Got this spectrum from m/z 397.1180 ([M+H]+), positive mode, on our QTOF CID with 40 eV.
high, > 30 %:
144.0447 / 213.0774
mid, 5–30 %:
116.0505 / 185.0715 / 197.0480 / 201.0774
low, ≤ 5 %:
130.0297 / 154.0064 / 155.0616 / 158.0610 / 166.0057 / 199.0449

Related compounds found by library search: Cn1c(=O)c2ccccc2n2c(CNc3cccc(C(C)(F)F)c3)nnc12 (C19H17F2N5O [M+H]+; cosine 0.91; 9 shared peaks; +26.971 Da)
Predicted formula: C19H17ClN6O2
Compute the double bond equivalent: 14
Substructures: amide; aniline nitrogen; benzene ring; pyrimidine; aryl chloride
Which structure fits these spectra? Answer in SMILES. CNC(=O)c1ccc(NCc2nnc3n(C)c(=O)c4ccccc4n23)cc1Cl
